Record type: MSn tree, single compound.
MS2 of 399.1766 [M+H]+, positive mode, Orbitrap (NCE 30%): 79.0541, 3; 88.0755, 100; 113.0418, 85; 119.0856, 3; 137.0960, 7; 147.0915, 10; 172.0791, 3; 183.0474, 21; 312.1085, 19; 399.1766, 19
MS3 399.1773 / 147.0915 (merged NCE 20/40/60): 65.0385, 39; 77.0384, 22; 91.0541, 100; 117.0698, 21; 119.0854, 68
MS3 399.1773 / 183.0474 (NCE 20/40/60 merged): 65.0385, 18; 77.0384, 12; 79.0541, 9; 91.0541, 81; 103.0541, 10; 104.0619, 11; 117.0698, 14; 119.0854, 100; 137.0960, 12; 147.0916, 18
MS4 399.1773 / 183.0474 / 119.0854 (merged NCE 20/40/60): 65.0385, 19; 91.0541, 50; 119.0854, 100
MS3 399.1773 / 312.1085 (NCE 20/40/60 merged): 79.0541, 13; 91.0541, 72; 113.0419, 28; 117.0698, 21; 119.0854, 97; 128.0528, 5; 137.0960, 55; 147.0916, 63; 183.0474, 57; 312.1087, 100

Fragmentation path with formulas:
C19H31N2O3S2+, minus C10H20N2OS gives C9H11O2S+, minus O2S gives C9H11+
C19H31N2O3S2+, minus C4H9NO gives C15H22NO2S2+
formula	C19H30N2O3S2
smiles	Cc1cc(C)c(S(=O)(=O)NCC2(N3CCOCC3)CCSCC2)cc1C
